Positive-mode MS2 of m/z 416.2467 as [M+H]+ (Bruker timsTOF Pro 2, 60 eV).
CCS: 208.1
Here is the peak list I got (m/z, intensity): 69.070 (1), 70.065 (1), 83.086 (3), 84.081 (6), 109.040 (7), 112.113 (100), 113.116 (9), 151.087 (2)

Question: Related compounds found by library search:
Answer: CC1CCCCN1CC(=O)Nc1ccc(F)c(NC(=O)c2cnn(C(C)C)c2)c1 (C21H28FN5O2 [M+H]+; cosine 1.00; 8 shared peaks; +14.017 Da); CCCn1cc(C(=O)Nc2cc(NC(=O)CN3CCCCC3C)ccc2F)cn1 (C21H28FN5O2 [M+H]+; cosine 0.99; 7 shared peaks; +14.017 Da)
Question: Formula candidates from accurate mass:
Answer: C24H34ClN3O (+0.9 ppm), C22H30FN5O2 (+2.6 ppm), C22H33N5OS (-2.8 ppm), C22H38FNOS2 (+3.7 ppm), C22H35F2NO2S (+9.1 ppm); 61 CHNOPSFCl formulas within 10 ppm
Question: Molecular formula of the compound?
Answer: C22H30FN5O2
Question: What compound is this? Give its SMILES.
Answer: Cc1c(C(=O)Nc2cc(NC(=O)CN3CCCCC3C)ccc2F)cnn1C(C)C
